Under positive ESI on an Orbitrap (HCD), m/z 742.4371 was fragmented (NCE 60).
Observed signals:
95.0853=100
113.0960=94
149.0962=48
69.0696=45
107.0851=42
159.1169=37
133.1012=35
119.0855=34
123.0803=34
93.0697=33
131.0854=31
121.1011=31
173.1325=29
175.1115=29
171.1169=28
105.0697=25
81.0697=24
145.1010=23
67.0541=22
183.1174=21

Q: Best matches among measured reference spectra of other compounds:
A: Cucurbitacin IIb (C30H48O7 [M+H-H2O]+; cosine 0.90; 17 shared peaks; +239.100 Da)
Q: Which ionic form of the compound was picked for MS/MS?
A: [M+NH4]+
Q: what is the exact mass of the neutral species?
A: 724.4034
Q: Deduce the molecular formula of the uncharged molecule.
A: C38H60O13
Q: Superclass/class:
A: Steroidal glycosides
Q: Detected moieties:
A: ester, ketone, alcohol, glycoside, steroid-type tetracycle
Q: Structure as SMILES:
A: CC(=O)OC(C)(C)CCC(=O)C(C)(O)C1C(O)CC2(C)C3CC=C4C(CC(O)C(OC5OC(CO)C(O)C(O)C5O)C4(C)C)C3(C)C(=O)CC12C
